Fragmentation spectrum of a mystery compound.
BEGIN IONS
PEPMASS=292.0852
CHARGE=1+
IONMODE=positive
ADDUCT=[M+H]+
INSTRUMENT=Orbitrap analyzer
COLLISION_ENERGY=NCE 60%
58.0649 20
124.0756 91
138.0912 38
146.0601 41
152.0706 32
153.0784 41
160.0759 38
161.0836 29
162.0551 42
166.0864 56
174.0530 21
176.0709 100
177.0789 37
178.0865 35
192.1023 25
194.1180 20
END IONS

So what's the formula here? C11H17NO6S
Proposed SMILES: COc1cc(NCC(O)CS(=O)(=O)O)cc(OC)c1
